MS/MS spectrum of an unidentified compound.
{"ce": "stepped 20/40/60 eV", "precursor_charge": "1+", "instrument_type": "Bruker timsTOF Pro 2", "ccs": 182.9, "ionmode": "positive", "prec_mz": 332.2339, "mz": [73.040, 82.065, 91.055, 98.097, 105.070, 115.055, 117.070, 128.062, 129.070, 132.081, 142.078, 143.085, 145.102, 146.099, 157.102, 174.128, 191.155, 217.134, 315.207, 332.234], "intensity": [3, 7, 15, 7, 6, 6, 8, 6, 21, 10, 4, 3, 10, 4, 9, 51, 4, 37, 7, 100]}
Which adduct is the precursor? [M+H]+. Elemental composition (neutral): C19H29N3O2. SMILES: CC1(C)OCCC1NC(=O)N1CCC(CN)(c2ccccc2)CC1. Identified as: 4-(aminomethyl)-N-(2,2-dimethyloxolan-3-yl)-4-phenylpiperidine-1-carboxamide.
